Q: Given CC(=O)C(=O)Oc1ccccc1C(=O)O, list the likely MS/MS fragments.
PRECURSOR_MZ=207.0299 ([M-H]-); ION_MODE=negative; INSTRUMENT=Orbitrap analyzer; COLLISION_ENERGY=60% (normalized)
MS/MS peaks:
m/z (Th), abundance, annotation
93.0341, 999, C6H5O-
87.0082, 385, C3H3O3-
59.0133, 46, C2H3O2-
65.0392, 33, C5H5-
43.0185, 30, C2H3O-
137.0238, 29, C7H5O3-
